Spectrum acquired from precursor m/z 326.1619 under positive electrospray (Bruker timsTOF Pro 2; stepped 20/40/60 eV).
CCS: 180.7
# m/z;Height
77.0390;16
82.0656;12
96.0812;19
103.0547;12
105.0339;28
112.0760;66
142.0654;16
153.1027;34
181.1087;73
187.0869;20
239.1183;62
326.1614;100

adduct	[M+H]+
diagnostic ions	77.0390 = phenyl
formula	C17H19N5O2
smiles	OC1(Cn2ccnn2)CCN(Cc2cc(-c3ccccc3)on2)C1
